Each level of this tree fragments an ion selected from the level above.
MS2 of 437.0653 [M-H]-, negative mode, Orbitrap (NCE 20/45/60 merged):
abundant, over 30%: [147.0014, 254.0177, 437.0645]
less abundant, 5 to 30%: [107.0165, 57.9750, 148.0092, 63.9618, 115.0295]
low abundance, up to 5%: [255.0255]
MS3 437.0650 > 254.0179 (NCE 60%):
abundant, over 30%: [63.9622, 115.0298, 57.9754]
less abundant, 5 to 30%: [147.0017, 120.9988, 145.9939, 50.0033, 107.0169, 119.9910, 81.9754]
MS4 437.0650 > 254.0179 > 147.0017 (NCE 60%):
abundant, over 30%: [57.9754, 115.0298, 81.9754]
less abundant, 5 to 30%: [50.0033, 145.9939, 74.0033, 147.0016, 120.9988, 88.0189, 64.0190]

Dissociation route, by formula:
C19H21N2O4S3- -(C9H11O2S)-> C10H10N2O2S2- -(C3H7O2S)-> C7H3N2S-
1. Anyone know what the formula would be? C19H22N2O4S3
2. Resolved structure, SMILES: c1c(NS(=O)(=O)Cc2cc(C)ccc2C)ccc2nc(S(=O)(=O)CCC)sc12
3. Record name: 1-(2,5-DIMETHYLPHENYL)-N-[2-(PROPANE-1-SULFONYL)-1,3-BENZOTHIAZOL-6-YL]METHANESULFONAMIDE
